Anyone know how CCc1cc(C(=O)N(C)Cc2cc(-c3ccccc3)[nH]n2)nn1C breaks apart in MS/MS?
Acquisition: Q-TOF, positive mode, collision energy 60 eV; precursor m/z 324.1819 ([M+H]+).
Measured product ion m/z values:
"77.040","3" "81.046","3" "94.054","2" "103.055","4" "122.048","5" "127.055","26" "128.063","62" "137.072","100" "157.077","13"
CCS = 184.3
